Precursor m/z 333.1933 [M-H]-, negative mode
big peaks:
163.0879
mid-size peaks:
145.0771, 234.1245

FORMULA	C17H26N4O3
FRAGMENTS	234.1245 C12H16N3O2-; 163.0879 C9H11N2O-; 145.0771 C9H9N2-
SMILES	CC(C)(C)NC(=O)NC(=O)CN(CCC(N)=O)c1cccc(C)c1
INSTRUMENT	Bruker timsTOF Pro 2
COLLISION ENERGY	20/40/60 eV combined
CCS	197.8
